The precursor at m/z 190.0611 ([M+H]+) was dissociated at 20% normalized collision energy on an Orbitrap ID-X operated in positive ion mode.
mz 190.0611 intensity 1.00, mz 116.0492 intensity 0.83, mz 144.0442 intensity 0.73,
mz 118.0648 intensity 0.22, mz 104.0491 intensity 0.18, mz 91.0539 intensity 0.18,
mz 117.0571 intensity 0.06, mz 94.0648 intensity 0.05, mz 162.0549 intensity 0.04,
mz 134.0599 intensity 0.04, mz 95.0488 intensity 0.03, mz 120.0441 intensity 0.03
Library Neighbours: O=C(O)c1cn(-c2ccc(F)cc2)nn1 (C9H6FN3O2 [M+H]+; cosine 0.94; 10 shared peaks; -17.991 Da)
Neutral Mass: 189.0538
Candidate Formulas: C9H7N3O2 (0.0 ppm), C6H11ClF3N (+3.2 ppm), C4H10F3N3S (-4.9 ppm)
Formula: C9H7N3O2
Groups: carboxylic acid; benzene ring
Smiles: O=C(O)c1cn(-c2ccccc2)nn1
